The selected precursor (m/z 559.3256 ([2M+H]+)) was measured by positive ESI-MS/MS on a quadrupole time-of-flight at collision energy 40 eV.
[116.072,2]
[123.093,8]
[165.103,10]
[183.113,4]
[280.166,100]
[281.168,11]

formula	C14H21N3O3
fragments	280.166 C14H22N3O3+; 165.103 C9H13N2O+; 123.093 C7H11N2+
groups	carboxylic acid, amide, pyrazole
smiles	Cc1nn(C)c(C)c1CCC(=O)N(CC(=O)O)C1CC1
